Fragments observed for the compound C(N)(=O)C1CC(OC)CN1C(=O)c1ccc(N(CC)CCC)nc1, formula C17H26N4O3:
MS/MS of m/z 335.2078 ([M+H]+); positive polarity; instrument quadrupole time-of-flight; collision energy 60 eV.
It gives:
78.0345: 11; 86.0973: 11; 93.0460: 38; 94.0659: 22; 106.0530: 6; 121.0407: 24; 121.0776: 13; 134.0850: 35; 148.1003: 6; 149.0720: 100; 163.0877: 25; 191.1189: 53
Ion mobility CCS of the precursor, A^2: 183.2
